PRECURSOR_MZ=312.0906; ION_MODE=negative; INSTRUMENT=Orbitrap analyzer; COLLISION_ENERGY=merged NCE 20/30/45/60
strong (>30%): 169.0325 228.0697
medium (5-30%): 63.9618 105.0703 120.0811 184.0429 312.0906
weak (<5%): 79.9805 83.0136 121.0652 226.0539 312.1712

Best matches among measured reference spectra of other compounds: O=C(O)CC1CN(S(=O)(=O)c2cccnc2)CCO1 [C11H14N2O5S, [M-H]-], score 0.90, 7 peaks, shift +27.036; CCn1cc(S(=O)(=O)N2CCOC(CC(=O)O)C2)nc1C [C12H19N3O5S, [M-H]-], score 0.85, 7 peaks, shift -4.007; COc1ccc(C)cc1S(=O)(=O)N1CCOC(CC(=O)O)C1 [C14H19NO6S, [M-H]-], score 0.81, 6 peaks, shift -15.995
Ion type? [M-H]-
Formula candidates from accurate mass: C12H21F2NO2S2 (-1.0 ppm), C14H19NO5S (-1.7 ppm), C9H18Cl2FN7 (-1.9 ppm); 20 CHNOPSFCl formulas within 5 ppm
Proposed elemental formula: C14H19NO5S
What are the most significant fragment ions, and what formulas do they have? 228.0697 C10H14NO3S-, 226.0539 C10H12NO3S-, 184.0429 C8H10NO2S-, 169.0325 C8H9O2S-, 105.0703 C8H9-, 83.0136 C4H3O2-, 63.9618 O2S-
Give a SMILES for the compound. Cc1ccc(S(=O)(=O)N2CCOC(CC(=O)O)C2)cc1C
